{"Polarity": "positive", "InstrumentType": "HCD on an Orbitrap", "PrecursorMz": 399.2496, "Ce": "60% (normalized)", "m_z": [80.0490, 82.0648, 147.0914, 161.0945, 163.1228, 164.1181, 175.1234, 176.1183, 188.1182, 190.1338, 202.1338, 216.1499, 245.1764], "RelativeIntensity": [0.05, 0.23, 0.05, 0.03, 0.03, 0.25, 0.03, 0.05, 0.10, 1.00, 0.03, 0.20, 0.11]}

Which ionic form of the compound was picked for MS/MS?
[M+H]+
Exact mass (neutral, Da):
398.2430
Precursor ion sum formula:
C21H31N6O2+
Fragment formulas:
190.1338 C11H16N3+, 164.1181 C9H14N3+, 82.0648 C5H8N+
How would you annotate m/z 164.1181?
C9H14N3+
Neutral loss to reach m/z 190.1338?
C10H15N3O2
Deduce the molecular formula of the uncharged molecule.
C21H30N6O2
What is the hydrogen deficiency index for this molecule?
10
Notes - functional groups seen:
tertiary amine, aniline nitrogen, piperazine, pyrimidine
Structural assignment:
Cc1nc(C2CC2)nc(N2CCN(Cc3nnc(C4CCOCC4)o3)CC2)c1C
